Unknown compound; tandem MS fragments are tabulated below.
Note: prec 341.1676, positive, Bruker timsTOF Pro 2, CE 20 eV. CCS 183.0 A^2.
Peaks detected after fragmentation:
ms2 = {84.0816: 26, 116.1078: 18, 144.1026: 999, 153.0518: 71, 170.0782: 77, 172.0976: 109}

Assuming [M+H]+, subtracting the adduct gives 341.1676 - 1.0073 = 340.1603 Da for the neutral.
44 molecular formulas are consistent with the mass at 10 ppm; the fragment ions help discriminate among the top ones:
C12H28N4O3S2 +0.1 ppm, 100%
C12H20N8O4 -1.3 ppm, 100%
C17H22F2N2O3 +1.4 ppm, 100%
C14H23F3N2O4 -2.0 ppm, 100%
C11H24N4O8 +2.7 ppm, 100%
Fragment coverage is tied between C17H22F2N2O3 and C12H20N8O4; the assignment is C17H22F2N2O3 (+1.4 ppm, RDBE 7).
Diagnostic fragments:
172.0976 C8H14NO3+, loss of C9H9F2N
170.0782 C9H10F2N+, loss of C8H13NO3
153.0518 C9H7F2+, loss of C8H16N2O3
144.1026 C7H14NO2+, loss of C10H9F2NO
Bond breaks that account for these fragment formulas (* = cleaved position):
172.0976 *C(=O)C(NC(=O)COC)C(C)C
170.0782 *NC1CC1c1ccc(F)cc1F
153.0518 *C1CC1c1ccc(F)cc1F
144.1026 *C(NC(=O)COC)C(C)C
Spectrum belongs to (2S)-N-[2-(2,4-difluorophenyl)cyclopropyl]-2-(2-methoxyacetamido)-3-methylbutanamide (C17H22F2N2O3); structure given as COCC(=O)NC(C(=O)NC1CC1c1ccc(F)cc1F)C(C)C.
